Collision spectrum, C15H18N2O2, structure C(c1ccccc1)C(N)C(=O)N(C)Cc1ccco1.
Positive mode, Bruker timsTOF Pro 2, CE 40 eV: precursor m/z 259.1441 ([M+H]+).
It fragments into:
TALL, > 30 %: 81.034 [C5H5O+],120.081 [C8H10N+]
MEDIUM, 5–30 %: 77.039 [C6H5+],91.055 [C7H7+],96.044 [C5H6NO+],97.052 [C5H7NO+],98.060 [C5H8NO+],103.055 [C8H7+],105.070 [C8H9+],117.069 [C9H9+],134.096 [C9H12N+],200.106 [C13H14NO+]
